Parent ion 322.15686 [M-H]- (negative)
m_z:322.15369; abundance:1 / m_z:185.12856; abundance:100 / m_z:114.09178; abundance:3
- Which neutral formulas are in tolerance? C14H24F3N3S (-0.5 ppm), C16H22FN3O3 (-1.2 ppm), C10H23FN7O2P (+2.0 ppm), C9H22FN9OS (-3.3 ppm); 16 CHNOPSFCl formulas within 5 ppm
- Proposed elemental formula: C16H22FN3O3
- The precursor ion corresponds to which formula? C16H21FN3O3-
- Best-matching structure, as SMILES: CCNC(=O)NC1CCCC(OC(=O)Nc2ccc(F)cc2)C1
- Which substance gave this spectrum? 3-(3-Ethylureido)cyclohexyl (4-fluorophenyl)carbamate
- MS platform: Orbitrap ID-X
- Energy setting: NCE 15%
